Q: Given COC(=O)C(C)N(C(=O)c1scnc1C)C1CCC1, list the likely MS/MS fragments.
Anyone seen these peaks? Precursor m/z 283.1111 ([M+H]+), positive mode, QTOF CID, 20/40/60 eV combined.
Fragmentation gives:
strong (>30%): 126.0013 [C5H4NOS+] 283.1117 [C13H19N2O3S+]
medium (5-30%): 70.9951 98.0063 [C4H4NS+] 100.0219 [C4H6NS+] 169.0434 [C7H9N2OS+] 255.0798 [C11H15N2O3S+]
weak (<5%): 112.0220 113.0296 156.1021 [C8H14NO2+] 158.1181 [C8H16NO2+] 229.0642 [C9H13N2O3S+]
